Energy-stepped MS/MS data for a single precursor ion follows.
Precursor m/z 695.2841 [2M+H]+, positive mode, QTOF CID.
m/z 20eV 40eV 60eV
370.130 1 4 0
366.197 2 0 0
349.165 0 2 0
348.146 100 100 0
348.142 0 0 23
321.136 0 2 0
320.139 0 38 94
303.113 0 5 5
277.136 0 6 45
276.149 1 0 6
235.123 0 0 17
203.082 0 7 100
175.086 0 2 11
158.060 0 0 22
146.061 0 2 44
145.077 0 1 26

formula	C19H17N5O2
smiles	C1(=O)NCCN(C(=O)c2cn(-c3cccc(C)c3)nn2)c2ccccc21
